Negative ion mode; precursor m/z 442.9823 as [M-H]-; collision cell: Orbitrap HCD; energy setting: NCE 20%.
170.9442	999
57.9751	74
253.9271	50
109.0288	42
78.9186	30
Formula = C18H13BrN4O3S
Fragments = 78.9186 Br-
Rdbe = 14
Groups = benzene ring, aryl bromide
Smiles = Brc1ccc(OCc2nnc3sc(C4COc5ccccc5O4)nn23)cc1
